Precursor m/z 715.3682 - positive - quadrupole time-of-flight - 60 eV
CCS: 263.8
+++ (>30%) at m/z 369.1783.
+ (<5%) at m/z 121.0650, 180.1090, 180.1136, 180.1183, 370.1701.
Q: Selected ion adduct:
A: [2M+Na]+
Q: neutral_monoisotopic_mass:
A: 346.1893
Q: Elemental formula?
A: C19H26N2O4
Q: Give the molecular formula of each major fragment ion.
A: 369.1783 C19H26N2NaO4+
Q: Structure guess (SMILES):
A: COc1ccc(CN2CC(C(=O)NCCC3CCCO3)CC2=O)cc1
